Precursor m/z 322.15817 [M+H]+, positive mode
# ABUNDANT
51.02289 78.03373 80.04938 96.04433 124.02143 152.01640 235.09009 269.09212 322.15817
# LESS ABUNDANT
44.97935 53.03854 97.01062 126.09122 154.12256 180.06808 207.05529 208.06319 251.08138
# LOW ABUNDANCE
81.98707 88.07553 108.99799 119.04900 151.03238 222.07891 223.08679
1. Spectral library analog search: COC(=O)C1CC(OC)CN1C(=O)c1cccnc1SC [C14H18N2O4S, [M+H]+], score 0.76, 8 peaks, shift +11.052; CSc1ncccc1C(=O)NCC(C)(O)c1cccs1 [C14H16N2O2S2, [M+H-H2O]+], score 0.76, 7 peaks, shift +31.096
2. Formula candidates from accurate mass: C16H23N3O2S (-0.6 ppm), C14H17F2N7 (-1.4 ppm), C11H18F3N7O (-5.0 ppm); 16 CHNOPSFCl formulas within 5 ppm
3. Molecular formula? C16H23N3O2S
4. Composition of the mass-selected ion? C16H24N3O2S+
5. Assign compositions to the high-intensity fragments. 235.09009 C12H15N2OS+, 154.12256 C9H16NO+, 152.01640 C7H6NOS+, 124.02143 C6H6NS+, 96.04433 C5H6NO+, 80.04938 C5H6N+, 78.03373 C5H4N+, 51.02289 C4H3+
6. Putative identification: 2-(methylsulfanyl)-N-{[1-(morpholin-4-yl)cyclobutyl]methyl}pyridine-3-carboxamide
7. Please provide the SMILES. C1COCCN1C1(CNC(=O)c2cccnc2SC)CCC1
8. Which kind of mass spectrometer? Orbitrap ID-X, MSn scans merged into one pseudo-MS2
9. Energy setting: NCE 20/30/40/45/60 merged
